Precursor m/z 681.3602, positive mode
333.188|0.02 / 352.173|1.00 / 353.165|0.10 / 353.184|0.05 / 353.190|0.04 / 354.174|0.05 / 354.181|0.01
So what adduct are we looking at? [2M+Na]+. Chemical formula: C17H23N5O2. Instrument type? Bruker timsTOF Pro 2. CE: 20 eV. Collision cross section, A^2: 253.9.
